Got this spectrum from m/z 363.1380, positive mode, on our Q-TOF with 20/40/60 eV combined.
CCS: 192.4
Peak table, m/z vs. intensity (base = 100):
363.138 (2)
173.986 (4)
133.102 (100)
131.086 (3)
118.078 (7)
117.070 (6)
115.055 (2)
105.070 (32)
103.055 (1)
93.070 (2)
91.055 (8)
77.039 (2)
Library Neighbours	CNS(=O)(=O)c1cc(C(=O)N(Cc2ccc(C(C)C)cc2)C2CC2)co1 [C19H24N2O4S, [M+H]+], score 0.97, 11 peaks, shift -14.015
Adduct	[M+H]+
Formula	C18H22N2O4S
Fragments	133.102 C10H13+, 105.070 C8H9+, 91.055 C7H7+
Diagnostic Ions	91.055 = benzyl/tropylium
Name	N-cyclopropyl-N-{[4-(propan-2-yl)phenyl]methyl}-5-sulfamoylfuran-3-carboxamide
Smiles	CC(C)c1ccc(CN(C(=O)c2coc(S(N)(=O)=O)c2)C2CC2)cc1
